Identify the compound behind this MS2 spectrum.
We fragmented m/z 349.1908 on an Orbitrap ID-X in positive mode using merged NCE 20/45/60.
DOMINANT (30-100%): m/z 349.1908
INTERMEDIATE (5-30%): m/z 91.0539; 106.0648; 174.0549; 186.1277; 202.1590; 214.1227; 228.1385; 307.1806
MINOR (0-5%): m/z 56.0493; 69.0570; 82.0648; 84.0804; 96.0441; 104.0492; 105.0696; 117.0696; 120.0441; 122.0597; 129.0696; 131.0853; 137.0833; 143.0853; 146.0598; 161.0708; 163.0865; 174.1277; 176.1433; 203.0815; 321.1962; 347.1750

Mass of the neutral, [M+H]+ basis: 349.1908 - 1.0073 = 348.1835 Da
Formula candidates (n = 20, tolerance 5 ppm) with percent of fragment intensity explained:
C12H22F2N8O2 +0.4 ppm, 87%
C22H24N2O2 -0.7 ppm, 100%
C15H21FN8O +3.7 ppm, 90%
C19H25FN2O3 -4.0 ppm, 91%
Scoring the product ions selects C22H24N2O2 (mass error -0.7 ppm, RDBE 12).
Key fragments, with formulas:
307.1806 C20H23N2O+, loss of C2H2O
228.1385 C15H18NO+, loss of C7H7NO
214.1227 C14H16NO+, loss of C8H9NO
202.1590 C14H20N+, loss of C8H5NO2
186.1277 C13H16N+, loss of C9H9NO2
174.0549 C10H8NO2+, loss of C12H17N
117.0696 C9H9+, loss of C13H16N2O2
106.0648 C7H8N+, loss of C15H17NO2
91.0539 C7H7+, loss of C15H18N2O2; benzyl/tropylium
Substructure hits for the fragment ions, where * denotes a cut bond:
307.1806 *C(C(=O)N(*)c1ccccc1)N1CCC(Cc2ccccc2)CC1
214.1227 *C(=O)C(*)N1CCC(Cc2ccccc2)CC1
202.1590 *CC(*)N1CCC(Cc2ccccc2)CC1
186.1277 *C(*)N1CCC(Cc2ccccc2)CC1
Our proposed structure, N1(C2CC(=O)N(c3ccccc3)C2=O)CCC(Cc2ccccc2)CC1, matches the formula C22H24N2O2.
